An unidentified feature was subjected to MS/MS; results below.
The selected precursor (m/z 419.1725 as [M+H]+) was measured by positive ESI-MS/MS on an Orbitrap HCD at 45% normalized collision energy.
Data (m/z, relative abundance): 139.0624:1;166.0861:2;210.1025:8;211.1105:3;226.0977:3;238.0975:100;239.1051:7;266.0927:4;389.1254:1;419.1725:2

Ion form [M+H]+; neutral M computed as 419.1725 - 1.0073 = 418.1652.
Filtering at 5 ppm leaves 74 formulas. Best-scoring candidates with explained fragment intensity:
C20H23FN4O5 -0.1 ppm, 100%
C16H22N10O2S +1.0 ppm, 100%
C23H22N4O4 +2.7 ppm, 100%
Tie-break: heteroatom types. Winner C23H22N4O4 (+2.7 ppm, RDBE 15); runner-up C20H23FN4O5 needs more element kinds.
Breaking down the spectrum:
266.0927 C15H12N3O2+, loss of C8H11NO2
238.0975 C14H12N3O+, loss of C9H11NO3
210.1025 C13H12N3+, loss of C10H11NO4
Name: N-(2,5-DIMETHOXYPHENYL)-2-[3-(4-METHYLPHENYL)-2-OXO-1H,2H,3H-IMIDAZO[4,5-B]PYRIDIN-1-YL]ACETAMIDE; Formula: C23H22N4O4; SMILES: COc1ccc(OC)c(NC(=O)Cn2c(=O)n(-c3ccc(C)cc3)c3ncccc32)c1
